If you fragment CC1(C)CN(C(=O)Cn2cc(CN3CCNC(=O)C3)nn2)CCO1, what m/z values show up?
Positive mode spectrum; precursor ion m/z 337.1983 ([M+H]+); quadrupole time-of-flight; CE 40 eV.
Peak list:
98.097:141 109.076:77 114.092:170 116.108:64 128.107:999 137.071:95 142.087:107 156.103:69
CCS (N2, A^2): 180.8
